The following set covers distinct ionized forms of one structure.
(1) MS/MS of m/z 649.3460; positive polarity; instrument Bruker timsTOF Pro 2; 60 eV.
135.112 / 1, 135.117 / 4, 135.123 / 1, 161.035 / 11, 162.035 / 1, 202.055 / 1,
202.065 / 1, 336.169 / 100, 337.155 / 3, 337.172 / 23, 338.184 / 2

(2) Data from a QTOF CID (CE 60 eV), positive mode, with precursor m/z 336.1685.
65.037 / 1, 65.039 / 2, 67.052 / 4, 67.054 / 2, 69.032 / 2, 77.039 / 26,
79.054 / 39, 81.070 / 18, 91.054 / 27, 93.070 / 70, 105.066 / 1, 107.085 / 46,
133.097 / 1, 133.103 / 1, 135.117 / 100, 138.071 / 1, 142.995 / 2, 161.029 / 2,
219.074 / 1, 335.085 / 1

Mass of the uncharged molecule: 313.1784 from 649.3460 as [2M+Na]+, 313.1793 from 336.1685 as [M+Na]+.
Which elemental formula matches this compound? C18H23N3O2. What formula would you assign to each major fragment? from the [2M+Na]+ precursor, 336.169 C18H23N3NaO2+; 161.035 C8H5N2O2+; 135.117 C10H15+. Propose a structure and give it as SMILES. Cc1ocnc1C(=O)N(CCC#N)C12CC3CC(CC(C3)C1)C2.
